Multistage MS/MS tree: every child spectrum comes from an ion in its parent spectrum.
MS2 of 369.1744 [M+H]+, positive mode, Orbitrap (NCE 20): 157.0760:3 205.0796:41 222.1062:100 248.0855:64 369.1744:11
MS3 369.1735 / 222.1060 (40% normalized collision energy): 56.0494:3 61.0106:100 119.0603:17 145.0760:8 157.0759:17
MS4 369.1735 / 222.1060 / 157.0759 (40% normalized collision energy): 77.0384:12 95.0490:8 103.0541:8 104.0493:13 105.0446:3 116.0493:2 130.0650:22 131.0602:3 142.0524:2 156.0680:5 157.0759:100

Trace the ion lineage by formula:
C20H25N4OS+, minus C9H9NO gives C11H16N3S+, minus CH7NS gives C10H9N2+
1. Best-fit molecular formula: C20H24N4OS
2. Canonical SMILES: CSCCC(NC(=O)NCCc1ccccc1)c1nc2ccccc2[nH]1
